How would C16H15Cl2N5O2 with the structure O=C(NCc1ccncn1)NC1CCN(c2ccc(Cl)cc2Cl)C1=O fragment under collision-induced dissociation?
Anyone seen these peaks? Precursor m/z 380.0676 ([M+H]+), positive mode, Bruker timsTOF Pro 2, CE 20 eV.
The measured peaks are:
  110.072,29
  136.051,14
  173.988,8
  219.088,29
  245.025,100
  271.004,4
  362.058,62
  380.068,25
Ion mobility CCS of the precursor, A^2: 173.8
